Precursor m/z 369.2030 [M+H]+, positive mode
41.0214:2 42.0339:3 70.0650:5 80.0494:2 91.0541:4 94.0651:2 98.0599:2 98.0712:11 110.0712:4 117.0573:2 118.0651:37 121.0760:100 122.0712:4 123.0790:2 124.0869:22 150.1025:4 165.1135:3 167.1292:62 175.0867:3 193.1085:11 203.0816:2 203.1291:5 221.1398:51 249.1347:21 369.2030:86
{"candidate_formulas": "C19H24N6O2 (-1.0 ppm), C14H27F3N6S (-3.5 ppm), C12H29FN8S2 (+4.5 ppm); 30 CHNOPSFCl formulas within 5 ppm", "formula": "C19H24N6O2", "diagnostic_ions": "70.0650 = pyrrolinium (proline/pyrrolidine immonium)", "rdbe": "11", "groups": "amide, lactam, pyridine, piperazine, imidazole", "smiles": "CN1C(=O)CC(C(=O)N2CCN(c3nccn3C)CC2)C1c1cccnc1", "instrument": "Orbitrap ID-X", "collision_energy": "stepped or merged NCE 20/45/60"}
